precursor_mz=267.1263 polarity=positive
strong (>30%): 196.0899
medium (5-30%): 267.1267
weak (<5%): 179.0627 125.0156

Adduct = [M+H]+
Neutral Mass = 266.1186
Candidate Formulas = C14H19ClN2O (+1.6 ppm), C12H15FN4O2 (+4.2 ppm), C9H19FN4O2S (-8.5 ppm); 17 CHNOPSFCl formulas within 10 ppm
Formula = C14H19ClN2O
Fragments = 196.0899 C11H15ClN+
Smiles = CC(N)C(=O)N1CCCC1Cc1ccccc1Cl
Name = (2S)-2-amino-1-{2-[(2-chlorophenyl)methyl]pyrrolidin-1-yl}propan-1-one
Instrument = Bruker timsTOF Pro 2
Collision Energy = 20 eV
Ccs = 155.2
